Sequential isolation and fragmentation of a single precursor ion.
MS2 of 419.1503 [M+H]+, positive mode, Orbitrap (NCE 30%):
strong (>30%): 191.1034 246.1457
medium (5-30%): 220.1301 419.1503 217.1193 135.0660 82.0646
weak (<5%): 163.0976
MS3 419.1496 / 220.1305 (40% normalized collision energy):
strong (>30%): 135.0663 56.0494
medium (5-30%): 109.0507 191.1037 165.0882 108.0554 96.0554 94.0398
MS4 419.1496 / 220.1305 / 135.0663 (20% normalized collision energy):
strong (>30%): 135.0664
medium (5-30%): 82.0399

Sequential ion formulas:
C18H21ClFN8O+, minus C9H7ClFNO gives C9H14N7+
Q: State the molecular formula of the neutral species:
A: C18H20ClFN8O
Q: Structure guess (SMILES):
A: Clc1cc(NC(=O)CN2CCN(c3ncnc4c3nnn4CC)CC2)ccc1F
